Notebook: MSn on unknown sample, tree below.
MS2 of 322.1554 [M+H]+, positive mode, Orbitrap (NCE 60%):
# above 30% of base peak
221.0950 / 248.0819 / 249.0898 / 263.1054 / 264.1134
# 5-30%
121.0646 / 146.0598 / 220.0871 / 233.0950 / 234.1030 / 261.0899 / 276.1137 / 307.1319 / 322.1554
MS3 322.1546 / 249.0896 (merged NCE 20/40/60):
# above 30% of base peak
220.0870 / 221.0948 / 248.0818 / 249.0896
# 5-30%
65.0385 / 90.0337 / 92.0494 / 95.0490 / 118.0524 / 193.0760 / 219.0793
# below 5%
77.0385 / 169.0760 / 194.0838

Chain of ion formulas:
C19H20N3O2+, minus C4H9O gives C15H11N3O+
Question: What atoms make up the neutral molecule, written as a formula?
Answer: C19H19N3O2
Question: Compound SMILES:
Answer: COc1ccc(-c2cn3c4ccccc4nc3n2CCCO)cc1
